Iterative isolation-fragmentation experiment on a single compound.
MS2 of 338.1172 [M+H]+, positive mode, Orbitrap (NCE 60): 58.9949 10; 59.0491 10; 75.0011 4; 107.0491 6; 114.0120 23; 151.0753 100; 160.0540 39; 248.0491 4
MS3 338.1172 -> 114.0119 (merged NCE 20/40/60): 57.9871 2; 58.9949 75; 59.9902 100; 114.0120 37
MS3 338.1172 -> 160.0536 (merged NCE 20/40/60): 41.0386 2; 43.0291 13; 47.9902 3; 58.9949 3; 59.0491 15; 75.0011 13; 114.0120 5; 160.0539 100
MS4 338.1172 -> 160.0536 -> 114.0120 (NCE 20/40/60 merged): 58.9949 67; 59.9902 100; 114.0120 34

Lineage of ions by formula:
C15H20N3O4S+ -(C12H16O4)-> C3H4N3S+
C15H20N3O4S+ -(C10H10O3)-> C5H10N3OS+ -(C2H6O)-> C3H4N3S+
Question: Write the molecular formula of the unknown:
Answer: C15H19N3O4S
Question: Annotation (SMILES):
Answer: CCOCc1nnc(NC(=O)Cc2ccc(OC)c(OC)c2)s1
Question: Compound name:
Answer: 2-(3,4-dimethoxyphenyl)-N-[5-(ethoxymethyl)-1,3,4-thiadiazol-2-yl]acetamide
